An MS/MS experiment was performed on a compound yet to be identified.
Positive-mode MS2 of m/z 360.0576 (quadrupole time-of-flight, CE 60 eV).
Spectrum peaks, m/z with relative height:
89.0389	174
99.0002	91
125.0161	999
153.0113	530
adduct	[M+H]+
formula	C17H14ClN3O2S
rdbe	12
groups	amide, methoxy, benzene ring, aryl chloride
smiles	COc1cccc(-c2nsc(NC(=O)c3cccc(C)c3Cl)n2)c1
